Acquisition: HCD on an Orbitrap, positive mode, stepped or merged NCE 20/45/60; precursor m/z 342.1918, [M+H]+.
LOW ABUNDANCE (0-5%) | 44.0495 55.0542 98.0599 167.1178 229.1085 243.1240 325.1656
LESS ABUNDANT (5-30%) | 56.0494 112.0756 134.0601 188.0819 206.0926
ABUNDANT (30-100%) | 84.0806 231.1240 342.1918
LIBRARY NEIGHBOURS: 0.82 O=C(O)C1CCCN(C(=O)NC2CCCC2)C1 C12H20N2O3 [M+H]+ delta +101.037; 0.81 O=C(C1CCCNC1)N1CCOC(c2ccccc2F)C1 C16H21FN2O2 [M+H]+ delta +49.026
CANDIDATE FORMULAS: C14H28FNO7 (-1.3 ppm), C18H23N5O2 (-1.9 ppm), C10H25ClFN9O (-2.8 ppm), C12H28ClN5O4 (+4.5 ppm), C12H29Cl2N7 (-4.8 ppm); 16 CHNOPSFCl formulas within 5 ppm
FORMULA: C18H23N5O2
RDBE: 10
GROUPS: amide, methoxy, secondary amine, benzene ring, piperidine
SMILES: COc1ccc(-c2nnc3n2CCN(C(=O)C2CCCNC2)C3)cc1
NAME: 3-[3-(4-METHOXYPHENYL)-5H,6H,7H,8H-[1,2,4]TRIAZOLO[4,3-A]PYRAZINE-7-CARBONYL]PIPERIDINE
